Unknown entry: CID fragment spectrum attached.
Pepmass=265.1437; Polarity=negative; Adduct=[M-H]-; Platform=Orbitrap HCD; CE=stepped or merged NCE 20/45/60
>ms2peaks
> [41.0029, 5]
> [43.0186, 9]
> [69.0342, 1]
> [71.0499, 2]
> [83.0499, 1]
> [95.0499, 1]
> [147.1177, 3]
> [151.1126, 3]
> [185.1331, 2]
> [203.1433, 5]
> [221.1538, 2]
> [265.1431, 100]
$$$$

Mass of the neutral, [M-H]- basis: 265.1437 + 1.0073 = 266.1510 Da
Even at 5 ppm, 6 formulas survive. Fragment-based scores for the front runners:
C10H23ClN4O2 +0.1 ppm, 58%
C9H23N4O3P +0.7 ppm, 94%
C13H24F2OS -2.3 ppm, 62%
C8H19FN6O3 +2.7 ppm, 73%
C15H22O4 -3.1 ppm, 100%
C9H23N4O3P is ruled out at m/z 185.1331, a fragment that C15H22O4 explains as C14H17-.
C15H22O4 was retained as the molecular formula: -3.1 ppm, RDBE 5, best fragment agreement.
Which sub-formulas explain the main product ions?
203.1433 C14H19O-, loss of CH2O3
147.1177 C11H15-, loss of C4H6O4
43.0186 C2H3O-, loss of C13H18O3
41.0029 C2HO-, loss of C13H20O3
This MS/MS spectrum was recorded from C=C(C(=O)O)C1CC2(C)C(O)CCC23OC1CC3C, which has the formula C15H22O4.
